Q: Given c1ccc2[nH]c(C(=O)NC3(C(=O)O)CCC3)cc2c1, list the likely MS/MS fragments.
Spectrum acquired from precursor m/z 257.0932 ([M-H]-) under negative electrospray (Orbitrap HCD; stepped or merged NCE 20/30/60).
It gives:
strong (above 30% of base peak): 116.0501 [C8H6N-], 185.0715 [C11H9N2O-], 213.1028 [C13H13N2O-], 257.0927 [C14H13N2O3-] | medium (5-30%): 41.9981 [CNO-], 159.0558 [C9H7N2O-]
